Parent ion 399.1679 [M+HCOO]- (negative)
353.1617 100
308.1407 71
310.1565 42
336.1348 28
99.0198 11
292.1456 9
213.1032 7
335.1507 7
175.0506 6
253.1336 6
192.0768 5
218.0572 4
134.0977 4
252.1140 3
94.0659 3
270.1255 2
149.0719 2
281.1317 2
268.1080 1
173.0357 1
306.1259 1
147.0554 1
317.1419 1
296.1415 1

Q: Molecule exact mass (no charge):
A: 354.1692
Q: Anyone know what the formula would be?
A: C19H22N4O3
Q: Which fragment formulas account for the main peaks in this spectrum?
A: 353.1617 C19H21N4O3-; 336.1348 C19H18N3O3-; 310.1565 C18H20N3O2-; 308.1407 C18H18N3O2-; 99.0198 C3H3N2O2-
Q: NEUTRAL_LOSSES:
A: CH2O2 (formic acid from the adduct) to 353.1617
Q: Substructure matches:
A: amide, benzene ring
Q: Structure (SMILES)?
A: c1(C(=O)Nc2cccc(C(=O)NCC(N)=O)c2)cc(C)n(C2CC2)c1C
Q: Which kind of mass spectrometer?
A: Bruker timsTOF Pro 2
Q: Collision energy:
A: 40 eV
Q: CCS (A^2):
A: 203.6
